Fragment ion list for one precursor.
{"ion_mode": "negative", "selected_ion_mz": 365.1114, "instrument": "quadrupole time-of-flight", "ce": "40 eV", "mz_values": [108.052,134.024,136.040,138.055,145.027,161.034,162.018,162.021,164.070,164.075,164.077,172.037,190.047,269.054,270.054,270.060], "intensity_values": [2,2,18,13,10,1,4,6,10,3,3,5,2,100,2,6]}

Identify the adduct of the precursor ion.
[M-H]-
Predicted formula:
C18H17F3N2O3
2D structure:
O=C(NCc1cccc(C(F)(F)F)c1)C1CCCN1C(=O)c1ccco1
